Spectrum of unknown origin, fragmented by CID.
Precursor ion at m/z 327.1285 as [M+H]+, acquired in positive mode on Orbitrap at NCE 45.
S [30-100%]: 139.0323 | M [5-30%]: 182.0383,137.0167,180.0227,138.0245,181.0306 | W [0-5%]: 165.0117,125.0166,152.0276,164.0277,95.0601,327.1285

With [M+H]+ as the ion type, we get M = 327.1285 - 1.0073 = 326.1212.
Formula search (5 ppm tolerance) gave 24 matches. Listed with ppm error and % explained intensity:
C14H19FN4O2S -0.2 ppm, 100%
C13H21ClF2N2O3 +1.1 ppm, 100%
C17H18N4OS +3.3 ppm, 100%
Tied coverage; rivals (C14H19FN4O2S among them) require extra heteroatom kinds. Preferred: C17H18N4OS, +3.3 ppm, RDBE 11.
Main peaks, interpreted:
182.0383 C7H8N3OS+, loss of C10H11N
181.0306 C7H7N3OS+, loss of C10H12N
180.0227 C7H6N3OS+, loss of C10H13N
165.0117 C7H5N2OS+, loss of C10H14N2
139.0323 C6H7N2S+, loss of C11H12N2O
138.0245 C6H6N2S+, loss of C11H13N2O
137.0167 C6H5N2S+, loss of C11H14N2O
Pretty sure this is Cc1nc2sccn2c1C(=O)NN=Cc1ccc(C(C)C)cc1 - formula checks out as C17H18N4OS.
